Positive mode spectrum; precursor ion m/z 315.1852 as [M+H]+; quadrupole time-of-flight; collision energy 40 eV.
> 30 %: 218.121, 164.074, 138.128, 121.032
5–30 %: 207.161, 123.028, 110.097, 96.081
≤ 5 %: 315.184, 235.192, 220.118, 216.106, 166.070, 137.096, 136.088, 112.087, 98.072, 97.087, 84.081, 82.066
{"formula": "C14H26N4O2S", "smiles": "Cc1nc(C)n(CC2CCCN(CCCS(C)(=O)=O)C2)n1"}
